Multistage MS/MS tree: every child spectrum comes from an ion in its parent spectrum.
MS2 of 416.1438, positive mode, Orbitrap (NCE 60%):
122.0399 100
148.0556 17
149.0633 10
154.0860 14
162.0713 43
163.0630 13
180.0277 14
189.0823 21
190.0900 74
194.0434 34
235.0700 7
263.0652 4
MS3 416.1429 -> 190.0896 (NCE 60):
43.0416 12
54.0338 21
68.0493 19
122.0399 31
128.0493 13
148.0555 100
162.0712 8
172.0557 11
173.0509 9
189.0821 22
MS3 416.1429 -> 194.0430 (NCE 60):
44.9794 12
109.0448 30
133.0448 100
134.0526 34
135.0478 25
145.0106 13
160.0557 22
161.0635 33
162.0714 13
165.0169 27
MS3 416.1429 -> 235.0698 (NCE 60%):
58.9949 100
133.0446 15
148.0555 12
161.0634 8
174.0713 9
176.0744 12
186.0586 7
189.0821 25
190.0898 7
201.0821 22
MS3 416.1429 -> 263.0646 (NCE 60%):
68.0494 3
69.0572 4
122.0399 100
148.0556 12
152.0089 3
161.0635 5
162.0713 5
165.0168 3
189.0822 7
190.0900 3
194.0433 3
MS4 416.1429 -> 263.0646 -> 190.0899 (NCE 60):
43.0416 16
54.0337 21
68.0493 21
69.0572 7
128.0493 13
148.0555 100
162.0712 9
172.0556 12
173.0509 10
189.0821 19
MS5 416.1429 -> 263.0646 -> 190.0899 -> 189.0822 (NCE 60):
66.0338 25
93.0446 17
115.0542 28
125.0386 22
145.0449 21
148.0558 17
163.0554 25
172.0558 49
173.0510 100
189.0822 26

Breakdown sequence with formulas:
C21H23FN3O3S+ -(C9H11NO3)-> C12H12FN2S+
C21H23FN3O3S+ -(C8H11NO2)-> C13H12FN2OS+ -(C2HOS)-> C11H11FN2+ -(H)-> C11H10FN2+
Question: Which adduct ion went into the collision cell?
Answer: [M+H]+
Question: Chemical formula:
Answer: C21H22FN3O3S
Question: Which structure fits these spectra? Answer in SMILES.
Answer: COc1ccc(NC(=O)CSC2=NC(C)(C)N=C2c2cccc(F)c2)cc1OC
